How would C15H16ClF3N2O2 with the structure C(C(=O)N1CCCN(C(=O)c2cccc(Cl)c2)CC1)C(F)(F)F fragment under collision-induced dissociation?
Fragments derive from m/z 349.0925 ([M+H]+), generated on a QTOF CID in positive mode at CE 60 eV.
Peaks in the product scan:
peakList = [(110.9999, 1000), (138.9964, 425), (75.0232, 65), (74.0154, 33)]
CCS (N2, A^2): 168.9
